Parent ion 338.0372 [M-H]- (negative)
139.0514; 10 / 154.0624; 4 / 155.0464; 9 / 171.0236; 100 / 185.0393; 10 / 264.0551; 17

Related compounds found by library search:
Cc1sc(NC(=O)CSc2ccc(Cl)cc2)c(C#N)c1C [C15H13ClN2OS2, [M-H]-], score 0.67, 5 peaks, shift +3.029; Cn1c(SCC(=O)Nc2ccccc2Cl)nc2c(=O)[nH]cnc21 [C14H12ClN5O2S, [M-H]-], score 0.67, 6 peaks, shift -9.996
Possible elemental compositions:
C14H14ClN3O3S (+0.1 ppm), C11H8F2N7O2P (-0.1 ppm), C17H7F2N3O3 (-3.2 ppm), C16H15Cl2NO3 (+4.7 ppm); 57 CHNOPSFCl formulas within 5 ppm
Formula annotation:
C14H14ClN3O3S
What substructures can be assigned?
amide, thioether, benzene ring, pyrimidine, aryl chloride
Q: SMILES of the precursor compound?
Cn1c(SCC(=O)Nc2ccc(Cl)cc2)cc(=O)n(C)c1=O
MS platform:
Orbitrap ID-X
Collision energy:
NCE 30%
